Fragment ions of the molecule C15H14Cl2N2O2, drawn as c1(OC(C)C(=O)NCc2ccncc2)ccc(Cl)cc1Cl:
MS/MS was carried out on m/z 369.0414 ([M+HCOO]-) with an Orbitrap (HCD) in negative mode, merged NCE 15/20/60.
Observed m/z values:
+++, 30-100%: m/z 323.0349 [C15H13Cl2N2O2-] / 160.9557
++, 5-30%: m/z 124.9792 / 44.9976
+, 0-5%: m/z 251.0138
